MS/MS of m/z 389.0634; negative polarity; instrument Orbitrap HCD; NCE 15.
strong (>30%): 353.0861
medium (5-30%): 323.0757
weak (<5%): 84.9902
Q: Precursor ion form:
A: [M+Cl]-
Q: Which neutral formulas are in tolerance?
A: C15H13F3N4O3 (+0.1 ppm), C11H18F4O8 (+0.6 ppm), C11H19ClN4O7 (-0.6 ppm), C14H24Cl2N2O2S (+1.3 ppm), C18H12F2N4O2 (+3.3 ppm); 59 CHNOPSFCl formulas within 5 ppm
Q: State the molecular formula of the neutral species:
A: C15H13F3N4O3
Q: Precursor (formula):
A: C15H13ClF3N4O3-
Q: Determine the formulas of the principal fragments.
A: 353.0861 C15H12F3N4O3-, 323.0757 C14H10F3N4O2-, 84.9902 CF3O-
Q: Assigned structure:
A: Cc1noc2ncnc(NC(CO)c3ccccc3OC(F)(F)F)c12
